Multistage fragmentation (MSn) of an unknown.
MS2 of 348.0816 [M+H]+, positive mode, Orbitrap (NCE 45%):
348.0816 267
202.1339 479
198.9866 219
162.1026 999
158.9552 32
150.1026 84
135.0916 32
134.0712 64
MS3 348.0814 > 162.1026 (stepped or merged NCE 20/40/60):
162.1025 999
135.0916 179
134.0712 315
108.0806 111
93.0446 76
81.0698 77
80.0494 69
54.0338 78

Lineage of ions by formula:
C15H19BrN5+ -(C6H7BrN2)-> C9H12N3+
1. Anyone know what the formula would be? C15H18BrN5
2. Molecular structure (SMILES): Brc1cnn(CC2CN(c3ncnc4c3CCCC4)C2)c1
